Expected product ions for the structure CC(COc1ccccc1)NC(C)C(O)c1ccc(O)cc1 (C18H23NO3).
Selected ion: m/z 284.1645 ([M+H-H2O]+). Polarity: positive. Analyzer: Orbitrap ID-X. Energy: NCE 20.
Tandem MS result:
strong (>30%): 284.165 [C18H22NO2+]
medium (5-30%): 107.049 [C7H7O+] 135.080 [C9H11O+] 150.091 [C9H12NO+] 190.123 [C12H16NO+]
